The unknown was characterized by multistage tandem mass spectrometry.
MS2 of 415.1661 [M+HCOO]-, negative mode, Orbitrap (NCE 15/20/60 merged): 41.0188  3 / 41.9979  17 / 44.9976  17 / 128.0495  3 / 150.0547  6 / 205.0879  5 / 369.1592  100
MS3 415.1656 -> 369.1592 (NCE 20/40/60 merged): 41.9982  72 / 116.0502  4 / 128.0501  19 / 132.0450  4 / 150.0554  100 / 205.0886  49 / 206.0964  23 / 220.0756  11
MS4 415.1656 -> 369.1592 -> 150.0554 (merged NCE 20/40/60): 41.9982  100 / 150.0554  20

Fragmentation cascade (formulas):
C25H23N2O4- -(CH2O2)-> C24H21N2O2- -(C16H13N)-> C8H8NO2-
1. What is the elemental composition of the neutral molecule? C24H22N2O2
2. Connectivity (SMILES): c1cccc2[nH]cc(C(CNC(=O)c3ccc(OC)cc3)c3ccccc3)c12
3. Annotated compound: N-[2-(1H-indol-3-yl)-2-phenylethyl]-4-methoxybenzamide
